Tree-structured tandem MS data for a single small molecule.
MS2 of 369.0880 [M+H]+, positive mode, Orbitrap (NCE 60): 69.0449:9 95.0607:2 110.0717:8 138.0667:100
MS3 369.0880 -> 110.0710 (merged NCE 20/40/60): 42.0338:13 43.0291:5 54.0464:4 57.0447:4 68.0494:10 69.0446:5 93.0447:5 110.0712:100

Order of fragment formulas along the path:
C16H19Cl2N4O2+ -(C11H11Cl2NO2)-> C5H8N3+
MolecularFormula: C16H18Cl2N4O2. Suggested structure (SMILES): O=C(Nc1cc(C)nn1C)N1CCOC(c2ccc(Cl)c(Cl)c2)C1.
